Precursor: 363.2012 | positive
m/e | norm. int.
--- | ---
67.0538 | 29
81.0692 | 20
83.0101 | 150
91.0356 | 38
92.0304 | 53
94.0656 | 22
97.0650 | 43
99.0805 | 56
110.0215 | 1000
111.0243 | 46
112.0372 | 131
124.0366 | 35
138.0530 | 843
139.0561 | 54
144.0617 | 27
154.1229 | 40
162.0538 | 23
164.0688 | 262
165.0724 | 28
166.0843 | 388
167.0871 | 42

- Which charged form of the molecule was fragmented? [M+H]+
- Which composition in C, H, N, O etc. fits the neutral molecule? C16H25F3N4O2
- Loss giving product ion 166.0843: C9H15N3O2
- Rings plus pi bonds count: 5
- Resolved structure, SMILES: Cc1noc(C(NC2CCN(CC(F)(F)F)CC2)C2CCOCC2)n1
- Instrument: Bruker timsTOF Pro 2
- Energy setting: 60 eV
- CCS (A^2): 177.7
